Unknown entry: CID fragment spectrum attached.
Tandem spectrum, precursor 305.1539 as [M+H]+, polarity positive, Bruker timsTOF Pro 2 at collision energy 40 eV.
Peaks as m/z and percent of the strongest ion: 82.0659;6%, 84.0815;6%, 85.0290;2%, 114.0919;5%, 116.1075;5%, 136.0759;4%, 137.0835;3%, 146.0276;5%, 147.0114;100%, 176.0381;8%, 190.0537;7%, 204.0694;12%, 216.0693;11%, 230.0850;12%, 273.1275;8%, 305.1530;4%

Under [M+H]+, neutral M equals 305.1539 - 1.0073 = 304.1466 Da.
Accurate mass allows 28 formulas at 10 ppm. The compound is C13H24N2O4S (+3.1 ppm, 3 rings plus double bonds).
Subformula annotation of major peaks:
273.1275 C12H21N2O3S+, loss of methanol (CH4O)
230.0850 C10H16NO3S+, loss of C3H9NO
216.0693 C9H14NO3S+, loss of C4H11NO
204.0694 C8H14NO3S+, loss of C5H11NO
147.0114 C5H7O3S+, loss of C8H18N2O
Fragment-to-structure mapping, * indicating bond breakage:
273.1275 *CCN1CCCN(C(=O)C2(S(C)(=O)=O)CC2)CC1
230.0850 *CCCN(CC*)C(=O)C1(S(C)(=O)=O)CC1
147.0114 *C(=O)C1(S(C)(=O)=O)CC1
The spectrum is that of 1-(1-methanesulfonylcyclopropanecarbonyl)-4-(2-methoxyethyl)-1,4-diazepane, C13H24N2O4S, SMILES COCCN1CCCN(C(=O)C2(S(C)(=O)=O)CC2)CC1.
